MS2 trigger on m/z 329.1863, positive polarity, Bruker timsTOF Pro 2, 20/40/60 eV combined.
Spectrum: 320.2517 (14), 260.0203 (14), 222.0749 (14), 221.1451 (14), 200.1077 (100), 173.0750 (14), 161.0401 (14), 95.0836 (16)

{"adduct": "[M+H]+", "neutral_mass": "328.1787", "candidate_formulas": "C19H24N2O3 (+1.0 ppm), C12H24N8OS (-1.1 ppm), C13H30Cl2N4O (-2.0 ppm), C14H25ClN6O (+3.6 ppm); 37 CHNOPSFCl formulas within 10 ppm", "formula": "C19H24N2O3", "fragments": "200.1077 C13H14NO+", "smiles": "Cc1cc(C(=O)NC2CCCC2)ccc1NCc1ccc(CO)o1"}
